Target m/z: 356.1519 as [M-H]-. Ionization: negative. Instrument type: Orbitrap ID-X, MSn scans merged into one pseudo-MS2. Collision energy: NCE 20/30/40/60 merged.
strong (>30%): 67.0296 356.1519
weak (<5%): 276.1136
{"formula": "C21H19N5O", "fragments": "67.0296 C3H3N2-", "groups": "amide; benzene ring; imidazole", "smiles": "O=C(Nc1ccc(Cn2ccnc2)cc1)c1cccc(Cn2ccnc2)c1"}
